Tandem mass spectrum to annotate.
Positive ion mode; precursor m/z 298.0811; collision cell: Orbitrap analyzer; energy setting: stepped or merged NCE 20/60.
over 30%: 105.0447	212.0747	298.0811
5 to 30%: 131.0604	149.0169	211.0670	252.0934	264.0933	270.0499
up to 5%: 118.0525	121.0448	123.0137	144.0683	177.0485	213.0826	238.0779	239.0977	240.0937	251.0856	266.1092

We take [M+H]+, so the intact neutral weighs 298.0811 - 1.0073 = 297.0738 Da.
Formula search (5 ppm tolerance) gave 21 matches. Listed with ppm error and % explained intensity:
C10H11F4N3O3 +0.6 ppm, 50%
C16H12FN3S +0.8 ppm, 100%
C13H13F2N3OS -3.1 ppm, 77%
C13H10F3N3O2 +4.4 ppm, 71%
Preferred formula C16H12FN3S -- +0.8 ppm, RDBE 12, strongest fragment support.
Explaining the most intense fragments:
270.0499 C14H9FN3S+, loss of ethylene (C2H4)
264.0933 C16H11FN3+, loss of hydrogen sulfide (H2S)
252.0934 C15H11FN3+, loss of CH2S
238.0779 C14H9FN3+, loss of C2H4S
Substructures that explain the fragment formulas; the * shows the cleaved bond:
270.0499 *Sc1nc(-c2ccc(F)cc2)c(-c2ccncc2)n1*
264.0933 *CCn1c(*)nc(-c2ccc(F)cc2)c1-c1ccncc1
252.0934 *Cn1c(*)nc(-c2ccc(F)cc2)c1-c1ccncc1
238.0779 *c1nc(-c2ccc(F)cc2)c(-c2ccncc2)n1*
Match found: C16H12FN3S / Fc1ccc(-c2nc3n(c2-c2ccncc2)CCS3)cc1
What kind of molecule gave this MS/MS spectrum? Imidazoles
